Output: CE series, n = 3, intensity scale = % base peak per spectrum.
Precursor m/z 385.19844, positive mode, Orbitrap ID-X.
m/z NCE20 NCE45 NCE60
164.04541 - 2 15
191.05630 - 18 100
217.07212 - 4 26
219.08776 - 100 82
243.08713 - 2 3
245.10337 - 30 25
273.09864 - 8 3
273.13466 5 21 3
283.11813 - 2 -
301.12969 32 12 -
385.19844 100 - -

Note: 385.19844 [C19H25N6O3+] is the top peak at low CE, replaced by 191.05630 [C8H7N4O2+] once the energy is high.
State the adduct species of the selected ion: [M+H]+
Major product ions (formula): 273.13466 C14H17N4O2+; 245.10337 C12H13N4O2+; 219.08776 C10H11N4O2+; 217.07212 C10H9N4O2+; 191.05630 C8H7N4O2+; 164.04541 C7H6N3O2+
Provide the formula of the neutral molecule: C19H24N6O3
Output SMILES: CCn1c(N2CCC(c3nc(C(C)C)no3)CC2)nc2cc(C(=O)O)cnc21
